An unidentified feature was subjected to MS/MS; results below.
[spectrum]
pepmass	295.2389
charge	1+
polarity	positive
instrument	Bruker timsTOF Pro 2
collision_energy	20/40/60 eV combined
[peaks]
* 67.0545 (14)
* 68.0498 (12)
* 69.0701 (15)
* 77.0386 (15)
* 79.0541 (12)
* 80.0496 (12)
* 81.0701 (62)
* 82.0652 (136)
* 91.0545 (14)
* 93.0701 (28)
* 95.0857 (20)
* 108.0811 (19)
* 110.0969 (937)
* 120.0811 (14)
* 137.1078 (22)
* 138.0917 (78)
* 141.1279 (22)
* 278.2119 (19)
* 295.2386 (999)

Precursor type [M+H]+; M(neutral) = 295.2389 - 1.0073 = 294.2316 Da.
How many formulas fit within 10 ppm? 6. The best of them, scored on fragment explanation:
C10H30N8S +0.7 ppm, 1%
C17H30N2O2 +3.0 ppm, 99%
C12H31ClN6 +6.0 ppm, 1%
C10H27FN8O +8.3 ppm, 3%
C12H28F2N6 -9.3 ppm, 2%
Fragments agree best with C17H30N2O2, which has 4 rings plus double bonds and a +3.0 ppm error.
Assign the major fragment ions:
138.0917 C8H12NO+, loss of C9H19NO
110.0969 C7H12N+, loss of C10H19NO2
82.0652 C5H8N+, loss of C12H23NO2
81.0701 C6H9+, loss of C11H22N2O2
Explained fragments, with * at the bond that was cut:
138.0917 *C(=O)C12CCCC1NCC2
110.0969 *C12CCCC1NCC2
Final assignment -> rac-(3aR,6aS)-N-[2-methyl-2-(oxan-4-yl)propyl]-octahydrocyclopenta[b]pyrrole-3a-carboxamide, C17H30N2O2, CC(C)(CNC(=O)C12CCCC1NCC2)C1CCOCC1
